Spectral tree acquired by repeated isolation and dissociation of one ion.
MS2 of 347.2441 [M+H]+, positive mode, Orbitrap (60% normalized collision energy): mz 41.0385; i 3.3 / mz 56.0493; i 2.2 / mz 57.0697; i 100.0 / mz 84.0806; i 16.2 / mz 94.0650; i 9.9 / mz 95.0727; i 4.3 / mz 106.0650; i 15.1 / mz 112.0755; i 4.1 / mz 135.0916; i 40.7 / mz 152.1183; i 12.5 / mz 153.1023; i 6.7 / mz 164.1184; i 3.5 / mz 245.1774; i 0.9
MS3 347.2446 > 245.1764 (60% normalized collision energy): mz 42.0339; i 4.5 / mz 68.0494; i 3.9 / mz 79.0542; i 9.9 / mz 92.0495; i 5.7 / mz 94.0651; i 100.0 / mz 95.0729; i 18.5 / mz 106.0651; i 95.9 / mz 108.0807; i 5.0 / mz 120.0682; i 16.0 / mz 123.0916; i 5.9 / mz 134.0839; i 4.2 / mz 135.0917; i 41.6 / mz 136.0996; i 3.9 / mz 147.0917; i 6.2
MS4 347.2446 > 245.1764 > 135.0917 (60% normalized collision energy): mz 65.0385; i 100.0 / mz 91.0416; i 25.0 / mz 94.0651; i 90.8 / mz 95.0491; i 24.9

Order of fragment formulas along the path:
C19H31N4O2+ -(C5H10O2)-> C14H21N4+ -(C6H10N2)-> C8H11N2+
1. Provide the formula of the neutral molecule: C19H30N4O2
2. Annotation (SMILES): CN(C)c1cccc(CNC(=O)C2CCCN(C(=O)C(C)(C)C)C2)n1
